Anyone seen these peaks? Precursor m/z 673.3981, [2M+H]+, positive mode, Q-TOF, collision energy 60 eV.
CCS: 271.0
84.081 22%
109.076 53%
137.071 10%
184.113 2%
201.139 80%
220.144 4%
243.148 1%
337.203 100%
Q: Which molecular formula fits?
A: C20H24N4O
Q: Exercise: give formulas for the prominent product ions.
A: 337.203 C20H25N4O+, 201.139 C13H17N2+, 109.076 C6H9N2+
Q: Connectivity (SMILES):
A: c1ccc2[nH]cc(C3CCN(C(=O)Cc4c(C)n[nH]c4C)CC3)c2c1
